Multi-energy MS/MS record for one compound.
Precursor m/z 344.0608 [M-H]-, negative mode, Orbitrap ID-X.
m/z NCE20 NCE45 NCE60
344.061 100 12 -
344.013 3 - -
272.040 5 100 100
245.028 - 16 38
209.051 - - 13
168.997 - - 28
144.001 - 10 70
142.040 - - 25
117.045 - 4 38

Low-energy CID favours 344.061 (C17H12ClFN3O2-), whereas high-energy CID favours 272.040 (C14H8ClFN3-).
- Fragment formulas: 272.040 C14H8ClFN3-
- MolecularFormula: C17H13ClFN3O2
- Molecular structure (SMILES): CCOC(=O)c1nc(Nc2ccc(F)c(Cl)c2)c2ccccc2n1
